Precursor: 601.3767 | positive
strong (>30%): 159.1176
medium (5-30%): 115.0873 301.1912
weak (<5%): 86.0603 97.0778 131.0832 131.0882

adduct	[2M+H]+
formula	C18H24N2O2
fragments	301.1912 C18H25N2O2+, 159.1176 C12H15+, 115.0873 C5H11N2O+
smiles	C1CCC1(C(=O)N1CCNC(=O)CC1)c1cc(C)cc(C)c1
name	1-[1-(3,5-dimethylphenyl)cyclobutanecarbonyl]-1,4-diazepan-5-one
instrument	Bruker timsTOF Pro 2
collision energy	40 eV
ccs	247.4
